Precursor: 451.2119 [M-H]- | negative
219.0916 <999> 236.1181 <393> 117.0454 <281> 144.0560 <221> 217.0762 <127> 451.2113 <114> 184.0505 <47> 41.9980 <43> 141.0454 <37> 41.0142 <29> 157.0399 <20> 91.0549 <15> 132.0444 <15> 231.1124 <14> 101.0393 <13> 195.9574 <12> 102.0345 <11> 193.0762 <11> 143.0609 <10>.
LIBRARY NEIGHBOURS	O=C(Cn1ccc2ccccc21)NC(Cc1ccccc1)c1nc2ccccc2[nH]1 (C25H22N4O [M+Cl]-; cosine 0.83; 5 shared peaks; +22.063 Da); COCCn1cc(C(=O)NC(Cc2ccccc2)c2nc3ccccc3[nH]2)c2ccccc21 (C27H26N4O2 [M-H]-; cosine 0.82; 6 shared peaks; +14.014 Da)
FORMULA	C28H28N4O2
FRAGMENTS	236.1181 C15H14N3-; 219.0916 C15H11N2-; 217.0762 C15H9N2-; 144.0560 C8H6N3-; 117.0454 C7H5N2-
DIAGNOSTIC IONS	41.9980 = cyanate
RDBE	17
GROUPS	amide, lactam, benzene ring, imidazole
SMILES	CC(C)C(C(=O)NC(Cc1ccccc1)c1nc2ccccc2[nH]1)N1Cc2ccccc2C1=O
INSTRUMENT	Orbitrap ID-X, MSn scans merged into one pseudo-MS2
COLLISION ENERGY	NCE 20/30/40/45/60 merged
